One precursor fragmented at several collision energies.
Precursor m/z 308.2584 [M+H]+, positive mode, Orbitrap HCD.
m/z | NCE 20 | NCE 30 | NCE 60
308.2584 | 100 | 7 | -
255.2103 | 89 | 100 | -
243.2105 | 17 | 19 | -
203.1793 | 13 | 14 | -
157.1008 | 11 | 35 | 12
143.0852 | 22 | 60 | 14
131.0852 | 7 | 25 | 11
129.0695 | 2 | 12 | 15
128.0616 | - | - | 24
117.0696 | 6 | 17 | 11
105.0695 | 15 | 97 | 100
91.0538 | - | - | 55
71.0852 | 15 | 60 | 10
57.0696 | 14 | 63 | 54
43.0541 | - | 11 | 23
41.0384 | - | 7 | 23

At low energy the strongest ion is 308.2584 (C19H34NO2+), but at high energy 105.0695 (C8H9+) outgrows it.
Fragments: 255.2103 C19H27+; 243.2105 C18H27+; 203.1793 C15H23+; 157.1008 C12H13+; 143.0852 C11H11+; 131.0852 C10H11+; 129.0695 C10H9+; 117.0696 C9H9+
Formula: C19H33NO2
Smiles: CCCCCCCCc1ccc(CCC(N)(CO)CO)cc1
Name: Fingolimod
